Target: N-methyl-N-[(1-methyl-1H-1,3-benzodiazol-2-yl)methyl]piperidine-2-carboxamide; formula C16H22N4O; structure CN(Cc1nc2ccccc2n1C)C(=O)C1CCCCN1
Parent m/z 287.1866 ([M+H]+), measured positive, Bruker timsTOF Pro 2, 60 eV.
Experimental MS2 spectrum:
145.077 100
84.081 56
133.077 29
92.050 12
128.050 7
77.039 6
103.042 6
118.065 4
